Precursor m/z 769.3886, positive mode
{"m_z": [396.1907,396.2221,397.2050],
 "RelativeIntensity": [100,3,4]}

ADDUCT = [2M+Na]+
FORMULA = C20H27N3O4
INSTRUMENT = Bruker timsTOF Pro 2
COLLISION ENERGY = 40 eV
CCS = 279.6
